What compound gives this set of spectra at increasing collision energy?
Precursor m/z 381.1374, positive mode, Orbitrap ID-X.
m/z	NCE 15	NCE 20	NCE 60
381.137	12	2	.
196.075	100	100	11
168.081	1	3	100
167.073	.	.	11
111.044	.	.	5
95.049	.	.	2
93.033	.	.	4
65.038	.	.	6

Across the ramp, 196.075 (C13H10NO+) is the base peak at the low end and 168.081 (C12H10N+) at the high end.
- How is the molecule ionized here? [M+H]+
- MS2 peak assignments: 196.075 C13H10NO+; 168.081 C12H10N+; 167.073 C12H9N+
- What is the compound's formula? C20H20N4O2S
- Library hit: 4-(piperidin-1-yl)-1,2,5-thiadiazol-3-yl diphenylcarbamate
- Top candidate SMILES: O=C(Oc1nsnc1N1CCCCC1)N(c1ccccc1)c1ccccc1
